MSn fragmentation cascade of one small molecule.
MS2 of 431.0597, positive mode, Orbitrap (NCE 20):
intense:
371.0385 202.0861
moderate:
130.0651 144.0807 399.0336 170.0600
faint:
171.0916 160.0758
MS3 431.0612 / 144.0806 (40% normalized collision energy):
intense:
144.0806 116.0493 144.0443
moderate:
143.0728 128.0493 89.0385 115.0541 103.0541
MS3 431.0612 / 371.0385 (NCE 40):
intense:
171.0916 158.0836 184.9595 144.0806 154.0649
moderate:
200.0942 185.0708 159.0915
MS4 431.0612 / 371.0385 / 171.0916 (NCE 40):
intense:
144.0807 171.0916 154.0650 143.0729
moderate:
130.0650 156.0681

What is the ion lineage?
C20H20BrN2O4+, minus C10H10BrNO4 gives C10H10N+
C20H20BrN2O4+, minus C2H4O2 gives C18H16BrN2O2+, minus C7H5BrO2 gives C11H11N2+
ADDUCT	[M+H]+
FORMULA	C20H19BrN2O4
SMILES	COC(=O)C(Cc1c[nH]c2ccccc12)NC(=O)COc1ccc(Br)cc1
